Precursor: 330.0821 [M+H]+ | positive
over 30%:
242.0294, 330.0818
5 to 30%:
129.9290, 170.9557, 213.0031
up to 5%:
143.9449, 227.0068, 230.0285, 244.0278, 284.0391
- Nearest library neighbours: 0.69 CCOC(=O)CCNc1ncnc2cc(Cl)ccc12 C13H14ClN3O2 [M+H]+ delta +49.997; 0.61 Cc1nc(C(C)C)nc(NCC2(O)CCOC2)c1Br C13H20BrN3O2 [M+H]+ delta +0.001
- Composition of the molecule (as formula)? C13H20BrN3O2
- Fragment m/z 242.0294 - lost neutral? C4H8O2
- What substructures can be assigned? alcohol, pyrimidine, aryl bromide
- SMILES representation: Cc1nc(C(C)C)nc(NCC2(CO)COC2)c1Br
- MS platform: Bruker timsTOF Pro 2
- Collision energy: 20/40/60 eV combined
- CCS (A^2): 165.9
